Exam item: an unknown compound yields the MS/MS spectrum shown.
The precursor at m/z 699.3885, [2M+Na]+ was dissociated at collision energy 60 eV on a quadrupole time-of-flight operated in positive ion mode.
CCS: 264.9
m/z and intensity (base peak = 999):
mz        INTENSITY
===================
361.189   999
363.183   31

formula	C21H26N2O2
groups	amide, alcohol, aniline nitrogen, benzene ring, piperidine
smiles	O=C(c1cccc(NCCc2ccccc2)c1)N1CCCC(CO)C1
name	(1-{3-[(2-phenylethyl)amino]benzoyl}piperidin-3-yl)methanol
